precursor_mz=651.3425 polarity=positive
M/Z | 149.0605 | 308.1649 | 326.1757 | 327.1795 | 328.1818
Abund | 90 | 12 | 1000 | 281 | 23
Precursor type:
[2M+H]+
Which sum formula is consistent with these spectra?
C20H23NO3
MS2 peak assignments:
326.1757 C20H24NO3+, 149.0605 C9H9O2+
Name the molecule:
[5-(8-methoxy-2,3,4,5-tetrahydro-1H-1-benzazepine-1-carbonyl)-2-methylphenyl]methanol
Q: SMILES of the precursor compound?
c1cc2c(cc1OC)N(C(=O)c1ccc(C)c(CO)c1)CCCC2
Instrument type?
Bruker timsTOF Pro 2
Energy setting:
40 eV
CCS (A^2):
238.7
